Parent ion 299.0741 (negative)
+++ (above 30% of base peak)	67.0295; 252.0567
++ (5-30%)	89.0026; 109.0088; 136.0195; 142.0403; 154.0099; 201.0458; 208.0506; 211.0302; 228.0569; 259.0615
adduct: [M-H]-
formula: C15H10F2N4O
fragments: 259.0615 C15H7N4O-; 142.0403 C8H4N3-; 89.0026 C6HO-; 67.0295 C3H3N2-
smiles: O=C(Nc1cc(F)ccc1F)c1ccc(-n2cccn2)nc1
instrument: Orbitrap ID-X
collision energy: 60% (normalized)
